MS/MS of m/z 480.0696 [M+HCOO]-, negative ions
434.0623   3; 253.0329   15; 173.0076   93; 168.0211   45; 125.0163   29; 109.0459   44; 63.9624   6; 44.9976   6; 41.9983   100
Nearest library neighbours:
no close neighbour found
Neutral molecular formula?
C21H19ClFNO4S
Fragment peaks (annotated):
173.0076 C7H6FO2S-, 109.0459 C7H6F-, 41.9983 CNO-
How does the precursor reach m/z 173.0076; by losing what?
C15H14ClNO4
Rings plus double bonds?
12
Report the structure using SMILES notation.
Cc1cc(S(=O)(=O)C(CNC(=O)Cc2ccc(Cl)cc2)c2ccco2)ccc1F
Instrument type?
Orbitrap ID-X, MSn scans merged into one pseudo-MS2
Collision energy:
NCE 15/20/40/60 merged
